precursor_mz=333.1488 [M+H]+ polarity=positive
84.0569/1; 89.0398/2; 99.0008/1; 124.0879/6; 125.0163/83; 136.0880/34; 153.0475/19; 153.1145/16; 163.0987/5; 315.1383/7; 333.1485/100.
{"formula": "C17H21ClN4O", "fragments": "315.1383 C17H20ClN4+, 163.0987 C8H11N4+, 153.1145 C7H13N4+, 153.0475 C9H10Cl+, 125.0163 C7H6Cl+, 124.0879 C6H10N3+", "diagnostic_ions": "125.0163 = chlorobenzyl", "smiles": "CC(C)(C(=O)NCCc1nncn1C1CC1)c1ccccc1Cl", "instrument": "Bruker timsTOF Pro 2", "collision_energy": "stepped 20/40/60 eV", "ccs": "176.1"}
